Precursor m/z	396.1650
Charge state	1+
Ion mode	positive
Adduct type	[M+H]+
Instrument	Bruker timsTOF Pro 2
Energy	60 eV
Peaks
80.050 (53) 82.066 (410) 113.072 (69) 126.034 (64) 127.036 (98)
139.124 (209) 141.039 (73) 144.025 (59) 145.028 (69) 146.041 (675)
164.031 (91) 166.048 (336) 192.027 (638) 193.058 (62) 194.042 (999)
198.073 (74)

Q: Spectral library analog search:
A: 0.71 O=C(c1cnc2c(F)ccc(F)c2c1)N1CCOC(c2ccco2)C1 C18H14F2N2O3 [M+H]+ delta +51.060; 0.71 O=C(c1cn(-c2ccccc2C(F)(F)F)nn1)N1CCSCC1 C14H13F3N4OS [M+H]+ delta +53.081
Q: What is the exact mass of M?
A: 395.1569
Q: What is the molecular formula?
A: C18H20F3N5O2
Q: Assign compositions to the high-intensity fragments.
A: 139.124 C8H15N2+, 82.066 C5H8N+
Q: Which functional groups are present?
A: amide, benzene ring, piperidine, trifluoromethyl
Q: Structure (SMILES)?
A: CC(=O)N(C)C1CCN(C(=O)c2cn(-c3ccccc3C(F)(F)F)nn2)CC1
